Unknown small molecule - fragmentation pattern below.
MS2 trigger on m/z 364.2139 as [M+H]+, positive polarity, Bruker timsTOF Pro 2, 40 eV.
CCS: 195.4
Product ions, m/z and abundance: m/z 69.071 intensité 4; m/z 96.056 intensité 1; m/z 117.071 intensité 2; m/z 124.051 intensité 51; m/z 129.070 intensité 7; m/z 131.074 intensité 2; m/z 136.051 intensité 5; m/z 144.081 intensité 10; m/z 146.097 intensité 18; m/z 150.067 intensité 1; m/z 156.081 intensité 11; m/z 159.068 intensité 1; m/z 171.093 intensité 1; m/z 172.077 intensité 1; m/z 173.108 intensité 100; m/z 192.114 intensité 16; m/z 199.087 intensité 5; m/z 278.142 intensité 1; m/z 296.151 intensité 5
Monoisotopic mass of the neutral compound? 363.2059. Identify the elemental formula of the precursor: C21H26N5O+. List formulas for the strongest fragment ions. 199.087 C12H11N2O+, 192.114 C10H14N3O+, 173.108 C11H13N2+, 156.081 C11H10N+, 146.097 C10H12N+, 144.081 C10H10N+, 129.070 C10H9+, 124.051 C5H6N3O+. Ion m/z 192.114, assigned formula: C10H14N3O+. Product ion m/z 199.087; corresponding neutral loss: C9H15N3. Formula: C21H25N5O. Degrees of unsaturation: 12. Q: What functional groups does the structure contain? nitrile; urea; benzene ring; pyrazole. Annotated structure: Cc1cc(NC(=O)N2CCc3c(CC#N)cccc3C2)nn1C(C)C1CC1.
